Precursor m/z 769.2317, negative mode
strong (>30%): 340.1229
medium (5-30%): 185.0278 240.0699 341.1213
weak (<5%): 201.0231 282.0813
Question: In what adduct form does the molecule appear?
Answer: [2M-H]-
Question: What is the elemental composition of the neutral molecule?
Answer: C17H23NO7S
Question: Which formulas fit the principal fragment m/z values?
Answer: 340.1229 C16H22NO5S-, 240.0699 C11H14NO3S-, 185.0278 C8H9O3S-
Question: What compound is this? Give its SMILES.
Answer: COc1ccc(S(=O)(=O)N2CC(C)OC3(CCOC3)C2)c(CC(=O)O)c1
Question: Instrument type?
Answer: Bruker timsTOF Pro 2
Question: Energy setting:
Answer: 40 eV
Question: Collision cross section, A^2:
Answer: 257.2
